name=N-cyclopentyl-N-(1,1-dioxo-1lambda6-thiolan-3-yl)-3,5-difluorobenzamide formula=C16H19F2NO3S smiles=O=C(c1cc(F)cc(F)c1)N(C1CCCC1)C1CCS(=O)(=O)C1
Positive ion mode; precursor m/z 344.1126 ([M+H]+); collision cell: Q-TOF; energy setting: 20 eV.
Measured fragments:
(344.1130, 9%)|(278.0472, 6%)|(276.0503, 95%)|(258.0397, 6%)|(141.0155, 100%)
Collision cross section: 175.0
